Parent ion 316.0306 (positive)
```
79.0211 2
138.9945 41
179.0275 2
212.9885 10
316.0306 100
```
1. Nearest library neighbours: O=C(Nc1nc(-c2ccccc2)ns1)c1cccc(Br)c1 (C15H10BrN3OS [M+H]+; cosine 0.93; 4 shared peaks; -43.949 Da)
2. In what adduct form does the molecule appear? [M+H]+
3. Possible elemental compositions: C15H10ClN3OS (0.0 ppm), C5H14Cl2F2N5O2P (+1.0 ppm), C10H13ClF2NO4P (-1.8 ppm), C8HF4N9O (-2.2 ppm), C11H13Cl2F2NO3 (-2.3 ppm); 33 CHNOPSFCl formulas within 5 ppm
4. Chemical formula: C15H10ClN3OS
5. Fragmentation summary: 138.9945 C7H4ClO+
6. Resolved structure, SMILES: O=C(Nc1nc(-c2ccccc2)ns1)c1ccccc1Cl
7. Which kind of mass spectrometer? Orbitrap ID-X
8. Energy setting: 20% (normalized)
